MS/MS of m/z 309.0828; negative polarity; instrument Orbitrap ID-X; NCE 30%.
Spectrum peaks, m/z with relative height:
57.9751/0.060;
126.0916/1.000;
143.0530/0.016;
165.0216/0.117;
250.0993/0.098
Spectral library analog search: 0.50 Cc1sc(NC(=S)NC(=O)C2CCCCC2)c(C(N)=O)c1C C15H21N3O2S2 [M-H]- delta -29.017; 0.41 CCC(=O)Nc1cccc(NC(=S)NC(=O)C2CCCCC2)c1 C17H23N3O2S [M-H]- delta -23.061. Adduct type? [M-H]-. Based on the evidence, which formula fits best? C15H19ClN2OS. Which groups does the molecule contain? amide; aniline nitrogen; benzene ring; aryl chloride. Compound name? N-[(3-chloro-4-methylphenyl)carbamothioyl]cyclohexanecarboxamide. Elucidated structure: Cc1ccc(NC(=S)NC(=O)C2CCCCC2)cc1Cl.
